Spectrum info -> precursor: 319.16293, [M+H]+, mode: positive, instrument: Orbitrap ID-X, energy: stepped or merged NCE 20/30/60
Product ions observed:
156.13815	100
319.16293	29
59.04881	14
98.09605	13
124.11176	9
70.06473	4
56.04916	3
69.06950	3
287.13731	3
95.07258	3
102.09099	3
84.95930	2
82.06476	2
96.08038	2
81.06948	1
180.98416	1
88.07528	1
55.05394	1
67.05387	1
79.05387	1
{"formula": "C15H21F3N2O2", "smiles": "COCCN1CCC(COc2cccc(C(F)(F)F)n2)CC1"}
